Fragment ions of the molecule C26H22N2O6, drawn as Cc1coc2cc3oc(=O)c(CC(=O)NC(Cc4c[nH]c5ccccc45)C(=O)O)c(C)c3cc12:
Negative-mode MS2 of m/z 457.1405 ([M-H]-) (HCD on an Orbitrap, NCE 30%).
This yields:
strong (>30%): 203.0819
medium (5-30%): 116.0499 156.0447 157.0765 227.0706 239.0820
weak (<5%): 100.0033 159.0920 186.0551 229.0610 284.0923 296.0923
